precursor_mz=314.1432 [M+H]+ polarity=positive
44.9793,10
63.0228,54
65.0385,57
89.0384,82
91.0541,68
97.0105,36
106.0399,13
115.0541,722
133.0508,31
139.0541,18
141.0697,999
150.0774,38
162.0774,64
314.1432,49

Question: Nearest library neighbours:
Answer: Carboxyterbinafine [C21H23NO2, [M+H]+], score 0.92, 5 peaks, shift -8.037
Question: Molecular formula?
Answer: C16H19N5S
Question: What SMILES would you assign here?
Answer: Cn1nnnc1SCCCNCc1cccc2ccccc12
Question: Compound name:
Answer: 3-[(1-methyl-1H-tetrazol-5-yl)sulfanyl]-N-(naphthalen-1-ylmethyl)propan-1-amine
Question: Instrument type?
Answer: Orbitrap ID-X, MSn scans merged into one pseudo-MS2
Question: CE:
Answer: NCE 20/30/40/45/60 merged
